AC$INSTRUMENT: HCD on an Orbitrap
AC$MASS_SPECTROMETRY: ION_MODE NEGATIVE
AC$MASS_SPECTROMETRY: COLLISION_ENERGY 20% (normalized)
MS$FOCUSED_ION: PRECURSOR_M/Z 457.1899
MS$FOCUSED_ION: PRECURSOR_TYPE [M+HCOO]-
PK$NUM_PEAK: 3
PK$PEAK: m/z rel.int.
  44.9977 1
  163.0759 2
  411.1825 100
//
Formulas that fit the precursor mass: C24H29ClN2O2 (-0.1 ppm), C13H28N6O9 (-0.2 ppm), C19H26F2N4O4 (-1.2 ppm), C17H29ClN8S (-1.8 ppm); 53 CHNOPSFCl formulas within 5 ppm
Which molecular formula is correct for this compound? C24H29ClN2O2
Write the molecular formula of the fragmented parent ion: C25H30ClN2O4-
Formula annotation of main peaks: 411.1825 C24H28ClN2O2-
What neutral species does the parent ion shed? CH2O2 (formic acid from the adduct) to 411.1825
What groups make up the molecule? secondary amine; benzene ring; indole; aryl chloride
Resolved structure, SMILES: CC(C)(Cc1c[nH]c2ccc(Cl)cc12)NCCOc1ccccc1OCC1CC1
